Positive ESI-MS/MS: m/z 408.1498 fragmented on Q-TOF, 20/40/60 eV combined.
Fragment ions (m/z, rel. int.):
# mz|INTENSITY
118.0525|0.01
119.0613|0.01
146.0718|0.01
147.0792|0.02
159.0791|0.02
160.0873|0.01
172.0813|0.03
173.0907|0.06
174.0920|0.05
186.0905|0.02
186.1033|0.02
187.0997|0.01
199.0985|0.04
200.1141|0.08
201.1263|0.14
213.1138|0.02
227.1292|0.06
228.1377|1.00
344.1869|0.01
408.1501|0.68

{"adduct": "[M+H]+", "formula": "C21H21N5O2S", "smiles": "N#Cc1ccc(CS(=O)(=O)Nc2cccc(-c3nnc4n3CCCCC4)c2)cc1", "name": "1-(4-cyanophenyl)-N-(3-{5H,6H,7H,8H,9H-[1,2,4]triazolo[4,3-a]azepin-3-yl}phenyl)methanesulfonamide"}
